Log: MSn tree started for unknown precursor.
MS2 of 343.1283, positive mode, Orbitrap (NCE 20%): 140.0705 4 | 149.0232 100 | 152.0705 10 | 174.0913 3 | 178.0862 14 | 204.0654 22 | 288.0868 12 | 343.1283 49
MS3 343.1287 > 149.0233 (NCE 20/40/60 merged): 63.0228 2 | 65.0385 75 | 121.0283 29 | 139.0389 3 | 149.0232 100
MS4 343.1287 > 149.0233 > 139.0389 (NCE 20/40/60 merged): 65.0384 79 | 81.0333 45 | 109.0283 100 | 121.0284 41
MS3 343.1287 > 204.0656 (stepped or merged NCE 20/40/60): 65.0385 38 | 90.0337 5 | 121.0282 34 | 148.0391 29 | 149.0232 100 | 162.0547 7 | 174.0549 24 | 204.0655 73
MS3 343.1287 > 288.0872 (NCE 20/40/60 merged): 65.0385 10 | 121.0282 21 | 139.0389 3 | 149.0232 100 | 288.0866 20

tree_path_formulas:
C18H19N2O5+ -(C10H14N2O2)-> C8H5O3+
C18H19N2O5+ -(C7H9NO2)-> C11H10NO3+
adduct	[M+H]+
formula	C18H18N2O5
smiles	Cc1cc(OC2CN(C(=O)c3ccc4c(c3)OCO4)C2)cc(=O)n1C
